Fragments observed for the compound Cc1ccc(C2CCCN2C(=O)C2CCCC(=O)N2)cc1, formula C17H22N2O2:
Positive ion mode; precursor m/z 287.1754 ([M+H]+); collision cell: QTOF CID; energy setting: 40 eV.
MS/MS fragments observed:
large (30-100%): 98.0601 [C5H8NO+] 105.0704 [C8H9+] 130.0777 [C10H10+] 145.1018 [C11H13+]
medium (5-30%): 70.0651 [C4H8N+] 91.0545 [C7H7+] 117.0697 [C9H9+] 129.0709 [C10H9+] 143.0860 [C11H11+]
small (0-5%): 115.0546 [C9H7+] 128.0625 [C10H8+]
CCS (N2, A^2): 160.6
